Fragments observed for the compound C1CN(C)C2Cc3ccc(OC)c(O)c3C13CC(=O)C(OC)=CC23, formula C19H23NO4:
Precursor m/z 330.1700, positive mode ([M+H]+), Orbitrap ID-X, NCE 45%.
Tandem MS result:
| m/z | rel. int. |
|---|---|
| 44.0495 | 100 |
| 58.0651 | 94 |
| 123.0805 | 15 |
| 137.0599 | 21 |
| 151.0755 | 13 |
| 153.0700 | 12 |
| 181.0650 | 70 |
| 187.0756 | 8 |
| 193.0651 | 7 |
| 195.0807 | 25 |
| 207.0445 | 45 |
| 207.0807 | 9 |
| 209.0600 | 31 |
| 211.0757 | 16 |
| 213.0914 | 26 |
| 223.0758 | 44 |
| 239.0705 | 48 |
| 241.0861 | 20 |
| 255.1017 | 7 |
| 330.1706 | 19 |
